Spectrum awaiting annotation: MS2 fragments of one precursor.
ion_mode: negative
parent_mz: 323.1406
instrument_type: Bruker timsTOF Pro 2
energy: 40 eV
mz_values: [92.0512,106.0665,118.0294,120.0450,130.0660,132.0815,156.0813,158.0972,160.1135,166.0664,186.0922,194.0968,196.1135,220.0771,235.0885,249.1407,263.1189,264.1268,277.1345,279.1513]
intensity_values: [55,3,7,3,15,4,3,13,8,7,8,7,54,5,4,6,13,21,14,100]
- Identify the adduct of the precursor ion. [M-H]-
- What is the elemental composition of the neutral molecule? C19H20N2O3
- Can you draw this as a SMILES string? C1CC(C)c2ccccc2N(C(=O)c2cncc(C(=O)O)c2C)C1
